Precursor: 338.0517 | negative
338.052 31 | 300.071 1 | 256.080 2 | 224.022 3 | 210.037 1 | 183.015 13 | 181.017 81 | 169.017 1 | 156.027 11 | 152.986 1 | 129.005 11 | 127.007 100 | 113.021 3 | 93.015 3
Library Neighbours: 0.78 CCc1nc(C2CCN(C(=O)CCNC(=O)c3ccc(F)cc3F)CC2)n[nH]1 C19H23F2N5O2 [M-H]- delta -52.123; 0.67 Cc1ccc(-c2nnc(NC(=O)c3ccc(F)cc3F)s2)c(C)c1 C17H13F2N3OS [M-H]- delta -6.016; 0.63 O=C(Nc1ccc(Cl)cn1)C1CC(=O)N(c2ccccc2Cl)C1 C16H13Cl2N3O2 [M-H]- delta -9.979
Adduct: [M-H]-
Neutral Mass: 339.0586
Candidate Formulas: C15H12ClF2N3O2 (+1.1 ppm), C8H9ClF3N9O (+5.6 ppm), C12H10FN5O6 (-7.5 ppm), C13H20Cl2NO3P (+9.4 ppm), C9H19F2NO6S2 (-9.5 ppm); 94 CHNOPSFCl formulas within 10 ppm
Formula: C15H12ClF2N3O2
Precursor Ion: C15H11ClF2N3O2-
Smiles: O=C(CCNC(=O)c1ccc(F)cc1F)Nc1ccc(Cl)cn1
Instrument: Bruker timsTOF Pro 2
Collision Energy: 20/40/60 eV combined
Ccs: 172.2
